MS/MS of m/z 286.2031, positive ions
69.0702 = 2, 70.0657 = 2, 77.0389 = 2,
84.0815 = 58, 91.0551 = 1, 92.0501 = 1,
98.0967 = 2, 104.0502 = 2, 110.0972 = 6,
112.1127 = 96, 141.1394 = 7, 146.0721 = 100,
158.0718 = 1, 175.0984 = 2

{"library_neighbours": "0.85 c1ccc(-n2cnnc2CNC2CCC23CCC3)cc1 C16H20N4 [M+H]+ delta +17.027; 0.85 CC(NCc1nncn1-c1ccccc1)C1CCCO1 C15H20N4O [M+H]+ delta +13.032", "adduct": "[M+H]+", "formula": "C16H23N5", "fragments": "146.0721 C8H8N3+, 112.1127 C7H14N+, 84.0815 C5H10N+", "smiles": "CC1CC(NCc2nncn2-c2ccccc2)CCN1C", "instrument": "Bruker timsTOF Pro 2", "collision_energy": "40 eV", "ccs": "166.8"}
